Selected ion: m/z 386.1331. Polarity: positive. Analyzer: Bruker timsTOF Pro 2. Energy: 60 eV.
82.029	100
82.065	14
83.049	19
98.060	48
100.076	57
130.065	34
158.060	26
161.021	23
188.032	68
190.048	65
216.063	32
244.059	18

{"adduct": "[M+H]+", "formula": "C17H18F3N3O4", "precursor_ion": "C17H19F3N3O4+", "fragments": "216.063 C10H9F3NO+; 190.048 C8H7F3NO+; 188.032 C8H5F3NO+; 158.060 C10H8NO+; 130.065 C9H8N+; 100.076 C5H10NO+; 98.060 C5H8NO+; 82.029 C4H4NO+", "diagnostic_ions": "100.076 = methylene-morpholinium", "groups": "lactam; urea; benzene ring; morpholine; pyrrolidine; trifluoromethyl", "name": "(1R,4R)-N-{2-oxo-1-[3-(trifluoromethoxy)phenyl]pyrrolidin-3-yl}-2-oxa-5-azabicyclo[2.2.1]heptane-5-carboxamide", "smiles": "c1(N2CCC(NC(=O)N3CC4CC3CO4)C2=O)cccc(OC(F)(F)F)c1"}
